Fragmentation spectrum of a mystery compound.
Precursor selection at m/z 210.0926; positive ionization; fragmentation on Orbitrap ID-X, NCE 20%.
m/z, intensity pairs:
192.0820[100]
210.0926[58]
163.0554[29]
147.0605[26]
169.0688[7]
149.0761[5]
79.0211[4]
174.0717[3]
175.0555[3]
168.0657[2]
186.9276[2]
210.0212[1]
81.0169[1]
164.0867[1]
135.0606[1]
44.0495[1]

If [M+H]+ is correct, the neutral compound is 210.0926 - 1.0073 = 209.0853 Da.
The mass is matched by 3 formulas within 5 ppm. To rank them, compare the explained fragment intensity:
C11H12FNO2 +0.6 ppm, 89%
C6H13ClFN5 +4.6 ppm, 1%
C8H13F2NO3 -4.9 ppm, 1%
The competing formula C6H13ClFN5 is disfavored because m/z 192.0820, explained by C11H12FNO2 as C11H11FNO+, is not a subformula ion of it.
Taking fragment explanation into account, C11H12FNO2 ranks highest (+0.6 ppm; RDBE 6).
Major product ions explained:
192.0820 C11H11FNO+, loss of water (H2O)
163.0554 C10H8FO+, loss of CH5NO
149.0761 C10H10F+, loss of CH3NO2
147.0605 C10H8F+, loss of CH5NO2
Assign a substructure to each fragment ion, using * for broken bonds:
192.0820 *C(=O)C1CNCC1c1cccc(F)c1
What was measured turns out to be O=C(O)C1CNCC1c1cccc(F)c1, i.e. C11H12FNO2.
